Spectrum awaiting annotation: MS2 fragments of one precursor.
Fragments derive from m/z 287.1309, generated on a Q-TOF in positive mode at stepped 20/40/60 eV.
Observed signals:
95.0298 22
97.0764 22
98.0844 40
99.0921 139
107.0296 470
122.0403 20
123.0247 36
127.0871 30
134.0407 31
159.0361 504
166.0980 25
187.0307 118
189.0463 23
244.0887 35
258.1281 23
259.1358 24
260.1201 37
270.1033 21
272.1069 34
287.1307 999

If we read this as [M+H]+, the neutral should be 287.1309 - 1.0073 = 286.1236 Da.
There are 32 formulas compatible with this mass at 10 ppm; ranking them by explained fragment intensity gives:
C15H15FN4O +2.2 ppm, 100%
C8H12F2N10 +7.6 ppm, 79%
C8H23N4O3PS +2.7 ppm, 65%
C7H19FN6O3S +4.5 ppm, 65%
C15H15FN4O explains m/z 259.1358 as C14H16FN4+, a fragment for which C8H12F2N10 has no subformula.
Formula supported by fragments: C15H15FN4O, +2.2 ppm, RDBE 10.
Given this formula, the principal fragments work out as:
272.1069 C14H13FN4O+, loss of a methyl radical (CH3)
260.1201 C14H15FN3O+, loss of hydrogen cyanide (CHN)
244.0887 C13H11FN3O+, loss of C2H5N
187.0307 C10H4FN2O+, loss of C5H12N2
159.0361 C9H4FN2+, loss of C6H12N2O
99.0921 C5H11N2+, loss of C10H5FN2O
98.0844 C5H10N2+, loss of C10H6FN2O
The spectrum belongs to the C15H15FN4O compound CN1CCN(c2oc(-c3ccc(F)cc3)nc2C#N)CC1.
